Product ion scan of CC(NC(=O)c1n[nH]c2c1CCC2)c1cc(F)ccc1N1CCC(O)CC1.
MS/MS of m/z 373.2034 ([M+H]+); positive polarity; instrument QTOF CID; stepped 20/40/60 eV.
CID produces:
INTENSE, 30-100%	178.102 [C11H13FN+]	204.119 [C13H15FN+]	222.129 [C13H17FNO+]	373.204 [C20H26FN4O2+]
MODERATE, 5-30%	135.054 [C7H7N2O+]	148.056 [C9H7FN+]	149.064 [C9H8FN+]	150.072 [C9H9FN+]	162.072 [C10H9FN+]	163.079 [C10H10FN+]
FAINT, 0-5%	138.072 [C8H9FN+]	176.087 [C11H11FN+]	188.088 [C12H11FN+]	189.095 [C12H12FN+]	196.114 [C11H15FNO+]	202.103 [C13H13FN+]
